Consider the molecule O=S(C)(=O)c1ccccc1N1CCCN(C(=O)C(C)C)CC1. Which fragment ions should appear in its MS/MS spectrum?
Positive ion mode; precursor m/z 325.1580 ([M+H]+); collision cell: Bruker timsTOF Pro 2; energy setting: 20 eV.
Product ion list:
**HIGH, over 30%** 255.1166 [C12H19N2O2S+]; 325.1582 [C16H25N2O3S+]
**MID, 5 to 30%** 128.1080 [C7H14NO+]; 154.1236 [C9H16NO+]; 198.0594 [C9H12NO2S+]; 210.0593 [C10H12NO2S+]; 246.1729 [C15H22N2O+]; 282.1167 [C14H20NO3S+]
**LOW, up to 5%** 159.1050 [C11H13N+]
